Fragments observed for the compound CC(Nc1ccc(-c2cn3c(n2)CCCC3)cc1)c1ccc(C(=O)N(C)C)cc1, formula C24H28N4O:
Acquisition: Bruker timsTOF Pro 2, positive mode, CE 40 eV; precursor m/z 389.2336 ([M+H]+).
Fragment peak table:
#mass/charge | RelativeIntensity % | annotation
131.0496 | 3 | C9H7O+
212.1189 | 25 | C13H14N3+
213.1267 | 100 | 
301.1581 | 2 | 
316.1818 | 37 | C21H22N3+
344.1766 | 9 | C22H22N3O+
389.2348 | 28 | C24H29N4O+
